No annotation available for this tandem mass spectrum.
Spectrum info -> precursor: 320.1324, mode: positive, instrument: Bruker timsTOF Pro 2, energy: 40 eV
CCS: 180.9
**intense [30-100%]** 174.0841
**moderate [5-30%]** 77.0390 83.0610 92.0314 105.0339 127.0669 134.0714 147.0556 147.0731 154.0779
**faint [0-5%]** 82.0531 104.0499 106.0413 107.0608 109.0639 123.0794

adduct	[M+H]+
formula	C15H15F2N5O
smiles	CC(Nc1cnn(CC(F)F)c1)c1nnc(-c2ccccc2)o1
